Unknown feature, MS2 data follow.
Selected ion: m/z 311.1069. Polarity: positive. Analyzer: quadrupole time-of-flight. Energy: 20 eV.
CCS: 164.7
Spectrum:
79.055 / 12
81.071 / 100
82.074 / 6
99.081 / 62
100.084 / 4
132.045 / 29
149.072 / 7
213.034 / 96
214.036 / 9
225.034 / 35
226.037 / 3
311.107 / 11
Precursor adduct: [M+H]+
Formula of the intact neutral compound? C14H18N2O4S
Structure, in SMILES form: O=S(=O)(Cc1noc2ccccc12)NC1CCCOCC1
Identify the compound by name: 1-(1,2-benzoxazol-3-yl)-N-(oxepan-4-yl)methanesulfonamide
